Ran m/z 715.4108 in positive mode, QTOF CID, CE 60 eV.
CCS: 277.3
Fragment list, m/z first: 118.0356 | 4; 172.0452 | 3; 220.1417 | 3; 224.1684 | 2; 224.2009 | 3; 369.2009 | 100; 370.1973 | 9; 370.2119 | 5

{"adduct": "[2M+Na]+", "formula": "C17H26N6O2", "precursor_ion": "C34H52N12NaO4+", "groups": "amide; tertiary amine; urea; piperidine; piperazine; pyrimidine", "smiles": "CC(C(=O)Nc1ncccn1)N1CCN(C(=O)N2CCCCC2)CC1"}
